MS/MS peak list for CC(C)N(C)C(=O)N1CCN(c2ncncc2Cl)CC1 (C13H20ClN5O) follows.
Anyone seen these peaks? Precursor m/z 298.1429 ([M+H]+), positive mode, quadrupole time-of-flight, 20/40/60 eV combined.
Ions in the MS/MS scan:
100.076 : 67
102.011 : 6
103.006 : 6
127.087 : 5
129.022 : 26
130.017 : 7
156.033 : 18
169.134 : 7
182.048 : 3
183.045 : 5
199.075 : 5
225.055 : 26
298.143 : 100
Ion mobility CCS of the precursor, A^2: 168.2
